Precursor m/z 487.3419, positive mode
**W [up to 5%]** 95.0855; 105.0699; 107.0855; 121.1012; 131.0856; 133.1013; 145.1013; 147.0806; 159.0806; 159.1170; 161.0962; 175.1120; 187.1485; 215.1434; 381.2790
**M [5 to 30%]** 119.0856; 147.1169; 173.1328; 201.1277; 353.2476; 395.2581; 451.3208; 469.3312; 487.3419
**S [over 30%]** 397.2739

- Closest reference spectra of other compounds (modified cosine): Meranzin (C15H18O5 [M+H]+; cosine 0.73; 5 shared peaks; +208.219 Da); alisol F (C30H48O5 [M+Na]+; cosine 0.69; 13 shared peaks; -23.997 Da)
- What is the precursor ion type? [M+H]+
- What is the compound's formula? C30H46O5
- Is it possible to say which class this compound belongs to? Prenol lipids / Triterpenoids
- Best-matching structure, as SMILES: CC(CC(O)C(O)C(C)(C)O)C1=C2C=CC3C4(C)CCC(=O)C(C)(C)C4CCC3(C)C2(C)CC1=O
- What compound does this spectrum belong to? 11-Anhydro-16-oxoalisol A
- Which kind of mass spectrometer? Orbitrap ID-X, MSn scans merged into one pseudo-MS2
- CE: stepped or merged NCE 20/30/40/60
